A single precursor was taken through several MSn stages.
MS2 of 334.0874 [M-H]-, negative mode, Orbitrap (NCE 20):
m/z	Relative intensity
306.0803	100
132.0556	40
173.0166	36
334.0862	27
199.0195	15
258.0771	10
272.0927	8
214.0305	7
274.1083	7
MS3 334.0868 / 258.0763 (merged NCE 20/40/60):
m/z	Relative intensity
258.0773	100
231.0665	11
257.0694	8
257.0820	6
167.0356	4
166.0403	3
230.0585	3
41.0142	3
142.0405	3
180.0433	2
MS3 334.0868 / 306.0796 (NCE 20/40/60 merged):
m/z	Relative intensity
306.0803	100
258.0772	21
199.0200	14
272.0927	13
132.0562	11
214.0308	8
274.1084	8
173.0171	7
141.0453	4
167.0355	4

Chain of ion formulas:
C16H12N7S-, minus N2 gives C16H12N5S-
formula: C16H13N7S
smiles: n1(-c2cccc(-c3csc(Nc4ncccc4C)n3)c2)cnnn1
